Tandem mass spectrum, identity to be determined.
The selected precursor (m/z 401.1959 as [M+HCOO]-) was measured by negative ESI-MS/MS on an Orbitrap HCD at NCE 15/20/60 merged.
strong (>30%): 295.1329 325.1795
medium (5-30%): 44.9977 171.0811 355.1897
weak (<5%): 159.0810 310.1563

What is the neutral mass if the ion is [M+HCOO]-? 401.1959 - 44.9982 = 356.1977 Da.
21 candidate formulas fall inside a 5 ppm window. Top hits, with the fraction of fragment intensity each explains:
C16H29N4O3P -0.1 ppm, 100%
C15H25FN6O3 +1.3 ppm, 100%
C22H28O4 -3.0 ppm, 100%
C13H30FN4O4P -3.3 ppm, 98%
C15H28N6O2S -4.9 ppm, 100%
Result: C22H28O4 (-3.0 ppm, RDBE 9). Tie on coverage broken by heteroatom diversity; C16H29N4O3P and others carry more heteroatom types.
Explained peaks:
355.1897 C22H27O4-, loss of formic acid from the adduct (CH2O2)
325.1795 C21H25O3-, loss of C2H4O3
295.1329 C19H19O3-, loss of C4H10O3
171.0811 C12H11O-, loss of C11H18O5
159.0810 C11H11O-, loss of C12H18O5
Hit: vamorolone, C22H28O4, CC1CC2C3CCC4=CC(=O)C=CC4(C)C3=CCC2(C)C1(O)C(=O)CO
Stereochemistry: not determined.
